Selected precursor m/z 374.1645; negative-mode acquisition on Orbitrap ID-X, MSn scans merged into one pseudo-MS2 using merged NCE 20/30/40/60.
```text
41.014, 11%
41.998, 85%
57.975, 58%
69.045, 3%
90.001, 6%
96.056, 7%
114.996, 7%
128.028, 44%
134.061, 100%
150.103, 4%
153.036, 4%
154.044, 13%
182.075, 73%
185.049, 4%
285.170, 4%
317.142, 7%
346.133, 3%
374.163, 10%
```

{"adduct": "[M-H]-", "candidate_formulas": "C18H25N5O2S (-3.0 ppm), C18H31ClNO3P (-3.3 ppm), C16H24F3N5S (+3.5 ppm), C16H19F2N9 (-3.7 ppm); 35 CHNOPSFCl formulas within 5 ppm", "formula": "C18H25N5O2S", "fragments": "317.142 C16H21N4OS-, 182.075 C8H12N3S-, 154.044 C6H8N3S-, 134.061 C8H8NO-, 128.028 C4H6N3S-, 96.056 C4H6N3-, 90.001 C2H4NOS-, 41.998 CNO-", "groups": "amide; thioether; benzene ring", "smiles": "c1(C(NC(=O)c2cccc(C)c2)C(C)C)nnc(SCC(N)=O)n1CC"}
